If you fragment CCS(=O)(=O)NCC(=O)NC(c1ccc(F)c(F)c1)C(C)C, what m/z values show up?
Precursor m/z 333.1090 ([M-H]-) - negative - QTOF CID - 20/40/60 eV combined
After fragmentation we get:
63.9632=4(O2S-) 78.9740=4(HNO2S-)
79.9820=10(H2NO2S-) 93.0022=12(C2H5O2S-)
108.0133=23(C2H6NO2S-) 113.0213=9(C6H3F2-)
198.0612=19 241.1166=54(C12H15F2N2O-)
290.0547=3(C11H12F2N2O3S-) 333.1097=100(C14H19F2N2O3S-)
Ion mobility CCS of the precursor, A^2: 175.6
